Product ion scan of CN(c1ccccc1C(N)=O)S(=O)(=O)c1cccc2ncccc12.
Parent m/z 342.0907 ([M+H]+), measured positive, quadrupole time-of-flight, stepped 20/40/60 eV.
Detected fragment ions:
129.0578 999 C9H7N+
261.1029 657
150.0794 508 C8H10N2O+
105.0575 350 C7H7N+
104.0498 335 C7H6N+
325.0647 300 C17H13N2O3S+
128.0499 300 C9H6N+
133.0526 244 C8H7NO+
342.0918 149 C17H16N3O3S+
246.0791 100
102.0467 87
78.0462 45 C6H6+
218.0838 36
132.0451 33 C8H6NO+
327.0646 30
219.0910 30
